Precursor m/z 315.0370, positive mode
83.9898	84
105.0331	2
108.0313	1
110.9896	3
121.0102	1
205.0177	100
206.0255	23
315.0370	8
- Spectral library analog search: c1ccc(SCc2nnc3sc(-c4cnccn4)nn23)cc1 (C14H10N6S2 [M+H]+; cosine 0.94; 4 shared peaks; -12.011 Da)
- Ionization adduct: [M+H]+
- Formula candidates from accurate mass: C14H10N4OS2 (+0.4 ppm), C13H12ClFN2O2S (+1.7 ppm), C16H5F3N2O2 (-1.9 ppm), C10H13ClF2N2O3S (-2.0 ppm), C13H6N4O6 (+3.2 ppm); 49 CHNOPSFCl formulas within 5 ppm
- Which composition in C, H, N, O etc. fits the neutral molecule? C14H10N4OS2
- Which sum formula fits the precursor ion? C14H11N4OS2+
- m/z 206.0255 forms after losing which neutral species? C6H5S
- SMILES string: c1ccc(SCc2nnc3sc(-c4ccco4)nn23)cc1
- Instrument: Orbitrap ID-X
- CE: NCE 30%
